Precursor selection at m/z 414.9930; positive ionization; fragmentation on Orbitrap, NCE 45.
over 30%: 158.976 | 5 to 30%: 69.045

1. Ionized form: [M+H]+
2. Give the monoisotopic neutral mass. 413.9860
3. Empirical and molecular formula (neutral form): C18H14Cl4N2O
4. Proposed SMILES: c1(COC(Cn2ccnc2)c2ccc(Cl)cc2Cl)ccc(Cl)cc1Cl
5. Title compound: Miconazole
